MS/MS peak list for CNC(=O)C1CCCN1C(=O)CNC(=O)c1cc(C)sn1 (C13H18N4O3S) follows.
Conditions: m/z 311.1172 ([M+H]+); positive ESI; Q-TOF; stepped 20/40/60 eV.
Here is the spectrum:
HIGH, 30-100%: 70.065 [C4H8N+], 126.001 [C5H4NOS+], 129.103 [C6H13N2O+], 155.028 [C6H7N2OS+]
MID, 5-30%: 98.006 [C4H4NS+], 183.023 [C7H7N2O2S+]
LOW, 0-5%: 70.995, 127.997
Collision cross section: 171.6
